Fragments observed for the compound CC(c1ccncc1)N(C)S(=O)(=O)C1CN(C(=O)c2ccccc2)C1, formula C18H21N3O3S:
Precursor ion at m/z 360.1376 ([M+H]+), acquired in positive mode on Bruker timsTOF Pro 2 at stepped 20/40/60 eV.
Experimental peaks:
77.040 (22), 80.051 (11), 94.066 (4), 105.035 (74), 106.066 (28), 121.077 (18), 135.093 (39), 226.054 (8), 255.081 (10), 360.138 (100)
